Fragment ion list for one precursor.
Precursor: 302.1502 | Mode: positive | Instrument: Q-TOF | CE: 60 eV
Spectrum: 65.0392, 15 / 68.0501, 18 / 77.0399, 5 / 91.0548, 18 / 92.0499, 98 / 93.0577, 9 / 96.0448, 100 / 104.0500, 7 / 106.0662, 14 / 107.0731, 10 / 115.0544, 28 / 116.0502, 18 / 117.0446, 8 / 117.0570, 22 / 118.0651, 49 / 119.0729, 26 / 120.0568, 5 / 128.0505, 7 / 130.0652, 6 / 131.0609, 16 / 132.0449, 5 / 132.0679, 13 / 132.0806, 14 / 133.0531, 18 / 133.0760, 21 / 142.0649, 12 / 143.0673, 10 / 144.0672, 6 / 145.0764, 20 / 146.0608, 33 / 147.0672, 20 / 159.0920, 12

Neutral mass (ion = [M+H]+): 302.1502 - 1.0073 = 301.1429 Da.
Formula: C16H19N3O3, +0.9 ppm, RDBE 9 (one of 31 candidates at 10 ppm).
Fragment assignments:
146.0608 C9H8NO+, loss of C7H12N2O2
119.0729 C8H9N+, loss of C8H11N2O3
118.0651 C8H8N+, loss of C8H12N2O3
96.0448 C5H6NO+, loss of C11H14N2O2
92.0499 C6H6N+, loss of C10H14N2O3
Cleaved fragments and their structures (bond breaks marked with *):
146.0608 *CCC(=O)Nc1cccc(*)c1
96.0448 *C(=O)CCCC#N
92.0499 *Nc1cccc(*)c1
These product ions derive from N#CCCCC(=O)Nc1cccc(C(=O)N2CCOCC2)c1, molecular formula C16H19N3O3.
